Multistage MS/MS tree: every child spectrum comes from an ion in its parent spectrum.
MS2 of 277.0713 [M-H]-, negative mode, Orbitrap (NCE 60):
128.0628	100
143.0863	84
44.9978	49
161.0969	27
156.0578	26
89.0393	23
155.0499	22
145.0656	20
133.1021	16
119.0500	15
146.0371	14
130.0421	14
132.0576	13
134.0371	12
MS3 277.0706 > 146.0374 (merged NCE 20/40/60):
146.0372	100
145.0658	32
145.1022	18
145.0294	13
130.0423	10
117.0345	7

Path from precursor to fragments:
C14H13O6- -(C5H7O4)-> C9H6O2-
1. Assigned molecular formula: C14H14O6
2. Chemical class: Lipids and lipid-like molecules > Prenol lipids
3. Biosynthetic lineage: Terpenoids > Monoterpenoids > Iridoids monoterpenoids
4. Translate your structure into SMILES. O1C2OC=C(C(=O)O)C3C=CC4(OC(=O)C(CC)C14)C23
5. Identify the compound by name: beta-Dihydroplumericinic acid
